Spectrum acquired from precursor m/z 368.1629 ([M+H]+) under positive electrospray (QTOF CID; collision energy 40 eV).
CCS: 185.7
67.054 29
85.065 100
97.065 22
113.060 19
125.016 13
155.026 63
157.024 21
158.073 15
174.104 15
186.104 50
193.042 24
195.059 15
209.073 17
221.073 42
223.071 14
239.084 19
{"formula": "C19H26ClNO4", "precursor_ion": "C19H27ClNO4+", "fragments": "221.073 C13H14ClO+, 155.026 C8H8ClO+, 85.065 C5H9O+", "smiles": "COc1ccc(Cl)cc1C1(CNC(=O)C2CCOCC2)CCOCC1", "name": "N-{[4-(5-chloro-2-methoxyphenyl)oxan-4-yl]methyl}oxane-4-carboxamide"}
